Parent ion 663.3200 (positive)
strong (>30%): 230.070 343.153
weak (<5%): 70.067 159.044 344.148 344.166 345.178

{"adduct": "[2M+Na]+", "neutral_mass": "320.1649", "formula": "C16H21FN4O2", "fragments": "230.070 C10H10FN3NaO+", "smiles": "c1cc(-c2noc(C(C)NC(=O)NC(C)C(C)C)n2)ccc1F", "name": "1-{1-[3-(4-fluorophenyl)-1,2,4-oxadiazol-5-yl]ethyl}-3-(3-methylbutan-2-yl)urea", "instrument": "Bruker timsTOF Pro 2", "collision_energy": "60 eV", "ccs": "250.4"}
